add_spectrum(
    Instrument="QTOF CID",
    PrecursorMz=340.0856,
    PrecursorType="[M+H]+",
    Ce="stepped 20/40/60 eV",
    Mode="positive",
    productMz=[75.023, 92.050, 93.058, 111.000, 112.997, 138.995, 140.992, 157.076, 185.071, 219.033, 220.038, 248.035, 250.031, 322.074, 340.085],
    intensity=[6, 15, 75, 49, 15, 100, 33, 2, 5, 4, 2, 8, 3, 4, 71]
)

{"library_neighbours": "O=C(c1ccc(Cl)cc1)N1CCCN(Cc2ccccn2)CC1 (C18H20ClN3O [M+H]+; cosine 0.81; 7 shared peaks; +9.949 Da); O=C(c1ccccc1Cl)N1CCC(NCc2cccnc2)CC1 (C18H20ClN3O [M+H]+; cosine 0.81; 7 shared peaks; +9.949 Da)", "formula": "C18H14ClN3O2", "fragments": "322.074 C18H13ClN3O+; 248.035 C12H9ClN2O2+; 185.071 C11H9N2O+; 138.995 C7H4ClO+; 111.000 C6H4Cl+; 93.058 C6H7N+; 92.050 C6H6N+; 75.023 C6H3+", "neutral_losses": "H2O (water) to 322.074", "smiles": "O=C(Nc1ncccc1OCc1ccncc1)c1ccc(Cl)cc1"}
